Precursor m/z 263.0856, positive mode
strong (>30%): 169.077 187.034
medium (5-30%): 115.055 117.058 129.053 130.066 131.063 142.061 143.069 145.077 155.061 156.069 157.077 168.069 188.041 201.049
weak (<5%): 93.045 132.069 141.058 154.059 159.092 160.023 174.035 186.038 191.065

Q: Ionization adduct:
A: [M+H]+
Q: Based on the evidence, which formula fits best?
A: C13H14N2O2S
Q: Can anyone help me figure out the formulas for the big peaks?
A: 201.049 C11H9N2S+; 191.065 C10H11N2S+; 188.041 C10H8N2S+; 187.034 C10H7N2S+; 160.023 C9H6NS+; 93.045 C5H5N2+
Q: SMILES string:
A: COCC(=O)Nc1cccnc1-c1csc(C)c1
Q: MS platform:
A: Bruker timsTOF Pro 2
Q: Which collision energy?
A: 60 eV
Q: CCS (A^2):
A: 156.7
